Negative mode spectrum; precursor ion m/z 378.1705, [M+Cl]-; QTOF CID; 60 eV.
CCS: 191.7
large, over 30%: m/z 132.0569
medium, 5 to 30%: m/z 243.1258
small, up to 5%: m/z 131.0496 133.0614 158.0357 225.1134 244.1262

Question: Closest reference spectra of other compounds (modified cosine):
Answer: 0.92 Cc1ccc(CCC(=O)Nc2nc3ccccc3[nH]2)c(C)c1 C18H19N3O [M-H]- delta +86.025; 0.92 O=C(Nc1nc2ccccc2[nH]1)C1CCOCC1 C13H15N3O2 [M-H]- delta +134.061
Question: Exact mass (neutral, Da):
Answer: 343.2008
Question: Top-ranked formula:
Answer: C18H25N5O2
Question: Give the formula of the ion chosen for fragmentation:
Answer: C18H25ClN5O2-
Question: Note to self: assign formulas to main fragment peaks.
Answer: 243.1258 C13H15N4O-; 132.0569 C7H6N3-
Question: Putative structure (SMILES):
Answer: CC(C)CNC(=O)N1CCCC(C(=O)Nc2cccc3[nH]cnc23)C1
Question: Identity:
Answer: N3-(1H-1,3-benzodiazol-4-yl)-N1-(2-methylpropyl)piperidine-1,3-dicarboxamide
